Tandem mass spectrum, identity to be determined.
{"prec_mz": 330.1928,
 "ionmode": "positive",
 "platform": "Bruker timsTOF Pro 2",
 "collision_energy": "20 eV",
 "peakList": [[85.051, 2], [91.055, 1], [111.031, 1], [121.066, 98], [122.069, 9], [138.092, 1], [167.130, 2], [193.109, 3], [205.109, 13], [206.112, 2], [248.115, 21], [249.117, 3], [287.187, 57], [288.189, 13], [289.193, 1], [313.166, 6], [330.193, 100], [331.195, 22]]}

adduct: [M+H]+
neutral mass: 329.1852
precursor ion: C17H24N5O2+
fragments: 248.115 C11H14N5O2+; 205.109 C10H13N4O+; 121.066 C8H9O+
formula: C17H23N5O2
rdbe: 9
groups: methoxy; urea; benzene ring
smiles: COc1cccc(CNC(=O)Nc2ncn(C3CCCCC3)n2)c1
